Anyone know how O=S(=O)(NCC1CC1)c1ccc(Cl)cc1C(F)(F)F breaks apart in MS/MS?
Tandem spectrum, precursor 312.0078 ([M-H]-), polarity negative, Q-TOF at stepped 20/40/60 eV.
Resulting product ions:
strong:
312.008 [C11H10ClF3NO2S-]	248.046
medium:
242.005 [C10H9ClNO2S-]	208.033	178.988 [C7H3ClF3-]	174.962 [C6H4ClO2S-]
weak:
188.027	68.996 [CF3-]
Collision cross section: 159.0
